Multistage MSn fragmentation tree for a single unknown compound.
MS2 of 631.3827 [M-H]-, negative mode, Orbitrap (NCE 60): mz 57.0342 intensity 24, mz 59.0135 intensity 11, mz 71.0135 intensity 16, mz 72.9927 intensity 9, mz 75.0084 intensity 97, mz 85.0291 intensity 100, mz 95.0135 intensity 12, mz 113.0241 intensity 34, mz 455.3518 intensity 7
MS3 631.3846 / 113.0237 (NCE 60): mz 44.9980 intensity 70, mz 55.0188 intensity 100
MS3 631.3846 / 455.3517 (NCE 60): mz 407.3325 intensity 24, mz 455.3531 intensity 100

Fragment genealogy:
C36H55O9-, minus C31H50O6 gives C5H5O3-
C36H55O9-, minus C6H8O6 gives C30H47O3-
- Neutral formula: C36H56O9
- What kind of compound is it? Terpene glycosides
- Proposed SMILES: C(=O)(O)C1OC(OC2CCC3(C)C(CCC4(C)C3CC=C3C5CC(C)(C)CCC5(C(=O)O)CCC34C)C2(C)C)C(O)C(O)C1O
- Assigned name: Calenduloside E
- Has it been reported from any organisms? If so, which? Hedera taurica, Aralia elata, Hedera helix and others
